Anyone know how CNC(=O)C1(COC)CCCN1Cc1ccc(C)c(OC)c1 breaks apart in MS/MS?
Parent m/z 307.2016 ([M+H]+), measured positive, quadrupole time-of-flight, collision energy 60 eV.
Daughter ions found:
strong (>30%): 77.0389 79.0547 91.0547 92.0622 103.0548 105.0705 120.0578 135.0814
medium (5-30%): 102.0472
weak (<5%): 82.0653 114.0921 115.0550 119.0504
CCS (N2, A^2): 176.2
